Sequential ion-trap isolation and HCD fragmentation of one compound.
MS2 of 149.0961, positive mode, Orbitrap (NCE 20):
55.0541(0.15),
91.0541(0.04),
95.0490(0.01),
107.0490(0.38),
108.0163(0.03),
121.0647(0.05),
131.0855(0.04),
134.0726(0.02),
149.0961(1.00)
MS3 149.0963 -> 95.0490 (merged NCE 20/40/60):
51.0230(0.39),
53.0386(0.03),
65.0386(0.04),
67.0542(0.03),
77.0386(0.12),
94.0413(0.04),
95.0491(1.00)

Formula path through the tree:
C10H13O+ -(C4H6)-> C6H7O+
ADDUCT	[M+H]+
FORMULA	C10H12O
CLASS	Hydrocarbon derivatives > Tropones
NAME	Nezukone
SMILES	O=c1cccc(C(C)C)cc1
REPORTED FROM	Etlingera elatior, Alpinia zerumbet
